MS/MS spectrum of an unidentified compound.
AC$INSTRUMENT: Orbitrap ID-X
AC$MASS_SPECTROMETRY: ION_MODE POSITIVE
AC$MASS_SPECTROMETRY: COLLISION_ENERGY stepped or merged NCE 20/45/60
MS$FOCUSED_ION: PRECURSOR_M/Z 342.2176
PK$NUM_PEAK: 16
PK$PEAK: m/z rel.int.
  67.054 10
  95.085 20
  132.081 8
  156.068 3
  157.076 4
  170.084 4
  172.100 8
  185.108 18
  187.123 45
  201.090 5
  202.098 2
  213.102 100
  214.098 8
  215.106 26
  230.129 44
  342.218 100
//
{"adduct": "[M+H]+", "formula": "C20H27N3O2", "smiles": "CCc1nc2ccc(C(=O)NC3CCC(CO)CC3)cc2nc1CC"}
